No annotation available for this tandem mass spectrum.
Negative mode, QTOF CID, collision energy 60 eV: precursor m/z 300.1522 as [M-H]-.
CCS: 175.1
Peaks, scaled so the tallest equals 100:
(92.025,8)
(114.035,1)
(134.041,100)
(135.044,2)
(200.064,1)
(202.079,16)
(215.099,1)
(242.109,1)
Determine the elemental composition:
C17H20FN3O
Anyone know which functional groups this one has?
alcohol, aniline nitrogen, benzene ring, pyrimidine, aryl fluoride
Structure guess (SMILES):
OCC1CCCC1Nc1ccnc(Cc2ccc(F)cc2)n1
Record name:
rac-[(1R,2S)-2-({2-[(4-fluorophenyl)methyl]pyrimidin-4-yl}amino)cyclopentyl]methanol
